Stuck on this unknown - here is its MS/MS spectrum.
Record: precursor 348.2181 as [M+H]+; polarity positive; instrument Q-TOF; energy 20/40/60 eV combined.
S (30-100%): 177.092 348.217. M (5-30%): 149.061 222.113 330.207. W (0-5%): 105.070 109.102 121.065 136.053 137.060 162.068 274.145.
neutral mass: 347.2097
precursor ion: C20H30NO4+
fragments: 330.207 C20H28NO3+, 222.113 C12H16NO3+, 177.092 C11H13O2+, 149.061 C9H9O2+, 109.102 C8H13+
neutral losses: H2O (water) to 330.207
formula: C20H29NO4
rdbe: 7
groups: amide, benzene ring
smiles: CC1(C)CC(NC(=O)C(C)(C)c2ccc3c(c2)OCCO3)C(C)(C)O1
